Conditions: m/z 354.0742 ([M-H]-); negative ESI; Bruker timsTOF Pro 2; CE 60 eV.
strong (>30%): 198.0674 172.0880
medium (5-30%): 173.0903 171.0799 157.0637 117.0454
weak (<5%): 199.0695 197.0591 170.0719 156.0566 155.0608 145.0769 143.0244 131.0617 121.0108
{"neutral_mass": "355.0813", "formula": "C18H17N3OS2", "rdbe": "12", "smiles": "Cc1c[nH]c(-c2ccccc2NC(=O)C2SCCc3sccc32)n1", "name": "N-[2-(4-methyl-1H-imidazol-2-yl)phenyl]-4H,6H,7H-thieno[3,2-c]thiopyran-4-carboxamide"}
